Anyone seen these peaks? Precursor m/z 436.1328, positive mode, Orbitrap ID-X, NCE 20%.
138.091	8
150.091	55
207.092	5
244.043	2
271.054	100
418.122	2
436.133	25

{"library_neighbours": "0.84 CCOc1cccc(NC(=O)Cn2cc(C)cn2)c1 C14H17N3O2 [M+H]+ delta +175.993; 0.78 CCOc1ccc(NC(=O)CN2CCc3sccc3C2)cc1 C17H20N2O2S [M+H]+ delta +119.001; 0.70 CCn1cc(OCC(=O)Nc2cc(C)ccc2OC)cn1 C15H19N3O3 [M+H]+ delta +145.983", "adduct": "[M+H]+", "neutral_mass": "435.1253", "formula": "C23H21N3O4S", "precursor_ion": "C23H22N3O4S+", "groups": "amide, methoxy, sulfonamide, benzene ring", "smiles": "COc1ccc(C)cc1NC(=O)CN1N=C(c2ccccc2)c2ccccc2S1(=O)=O"}
